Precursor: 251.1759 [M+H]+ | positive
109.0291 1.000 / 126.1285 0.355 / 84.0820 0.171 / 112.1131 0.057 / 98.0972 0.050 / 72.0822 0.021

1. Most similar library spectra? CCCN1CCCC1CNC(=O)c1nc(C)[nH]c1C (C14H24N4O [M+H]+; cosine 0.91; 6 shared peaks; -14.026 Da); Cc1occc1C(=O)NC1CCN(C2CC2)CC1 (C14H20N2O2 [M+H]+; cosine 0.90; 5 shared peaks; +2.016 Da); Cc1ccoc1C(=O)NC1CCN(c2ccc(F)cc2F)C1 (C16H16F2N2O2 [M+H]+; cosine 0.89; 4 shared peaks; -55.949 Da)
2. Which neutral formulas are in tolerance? C7H22N8S (-0.8 ppm), C14H22N2O2 (+2.0 ppm), C12H27O3P (-4.6 ppm), C9H23ClN6 (+5.4 ppm); 7 CHNOPSFCl formulas within 10 ppm
3. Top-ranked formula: C14H22N2O2
4. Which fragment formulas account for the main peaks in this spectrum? 126.1285 C8H16N+; 109.0291 C6H5O2+; 84.0820 C5H10N+
5. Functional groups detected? amide, tertiary amine, pyrrolidine, furan
6. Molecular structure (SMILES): CCCN1CCCC1CNC(=O)c1ccoc1C
7. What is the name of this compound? 2-methyl-N-{[(2S)-1-propylpyrrolidin-2-yl]methyl}furan-3-carboxamide
8. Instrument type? Bruker timsTOF Pro 2
9. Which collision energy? 40 eV
10. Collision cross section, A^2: 158.4
